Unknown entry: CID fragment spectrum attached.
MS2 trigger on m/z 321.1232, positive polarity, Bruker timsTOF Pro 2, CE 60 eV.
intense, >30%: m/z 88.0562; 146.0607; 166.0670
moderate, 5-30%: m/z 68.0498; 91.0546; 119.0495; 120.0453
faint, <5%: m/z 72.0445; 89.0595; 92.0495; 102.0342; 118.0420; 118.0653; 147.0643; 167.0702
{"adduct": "[M+H]+", "formula": "C14H16F4N2O2", "smiles": "O=C(NCCOc1ccccc1C(F)(F)F)C1CC(F)CN1"}
